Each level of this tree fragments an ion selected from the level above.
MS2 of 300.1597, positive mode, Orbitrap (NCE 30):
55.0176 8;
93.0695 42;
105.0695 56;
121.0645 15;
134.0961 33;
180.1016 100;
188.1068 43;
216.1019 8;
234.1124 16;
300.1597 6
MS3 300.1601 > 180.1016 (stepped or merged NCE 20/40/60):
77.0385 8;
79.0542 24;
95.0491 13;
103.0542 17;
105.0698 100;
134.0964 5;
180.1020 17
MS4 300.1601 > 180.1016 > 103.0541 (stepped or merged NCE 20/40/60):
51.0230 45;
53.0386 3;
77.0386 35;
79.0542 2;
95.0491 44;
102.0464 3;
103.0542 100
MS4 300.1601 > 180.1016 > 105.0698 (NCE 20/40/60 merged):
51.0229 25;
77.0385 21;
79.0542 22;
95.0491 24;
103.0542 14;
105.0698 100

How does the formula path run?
C18H22NO3+ -(C8H8O)-> C10H14NO2+ -(C2H7NO2)-> C8H7+
C18H22NO3+ -(C8H8O)-> C10H14NO2+ -(C2H5NO2)-> C8H9+
Adduct: [M+H]+
Formula: C18H21NO3
Smiles: O=C(O)CN(CCc1ccccc1)C(=O)C1CC2C=CC1C2
